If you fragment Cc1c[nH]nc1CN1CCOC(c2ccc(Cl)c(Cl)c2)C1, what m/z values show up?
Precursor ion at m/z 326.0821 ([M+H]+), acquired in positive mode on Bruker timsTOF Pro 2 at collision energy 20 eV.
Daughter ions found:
**HIGH, > 30 %** 95.0609 [C5H7N2+] / 232.0294 [C10H12Cl2NO+] / 326.0825 [C15H18Cl2N3O+]
**MID, 5–30 %** 265.0299 [C13H11Cl2N2+]
**LOW, ≤ 5 %** 138.1028 [C7H12N3+] / 253.0305
CCS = 180.0
